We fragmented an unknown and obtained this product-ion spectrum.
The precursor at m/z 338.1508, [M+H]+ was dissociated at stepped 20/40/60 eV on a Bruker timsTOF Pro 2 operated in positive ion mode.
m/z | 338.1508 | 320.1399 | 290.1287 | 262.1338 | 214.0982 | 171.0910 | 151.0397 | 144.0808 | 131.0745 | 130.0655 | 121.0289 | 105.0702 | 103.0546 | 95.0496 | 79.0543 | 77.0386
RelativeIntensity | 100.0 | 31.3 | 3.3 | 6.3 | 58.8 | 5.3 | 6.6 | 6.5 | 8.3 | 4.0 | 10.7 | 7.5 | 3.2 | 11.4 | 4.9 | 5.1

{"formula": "C19H19N3O3", "smiles": "Cc1cc(C)cc(-c2cc(NC(=O)c3occ4c3CCOC4)[nH]n2)c1"}
